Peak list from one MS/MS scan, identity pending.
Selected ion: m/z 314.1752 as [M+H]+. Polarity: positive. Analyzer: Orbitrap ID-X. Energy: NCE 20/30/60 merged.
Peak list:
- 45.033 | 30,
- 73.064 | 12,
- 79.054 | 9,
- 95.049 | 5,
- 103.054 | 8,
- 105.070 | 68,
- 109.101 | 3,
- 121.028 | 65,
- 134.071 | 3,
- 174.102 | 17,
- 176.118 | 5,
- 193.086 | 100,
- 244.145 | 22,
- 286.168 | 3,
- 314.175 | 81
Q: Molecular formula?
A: C19H23NO3
Q: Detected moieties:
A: amide; benzene ring
Q: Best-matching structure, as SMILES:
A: CCOCCOc1ccc(C(=O)NCCc2ccccc2)cc1
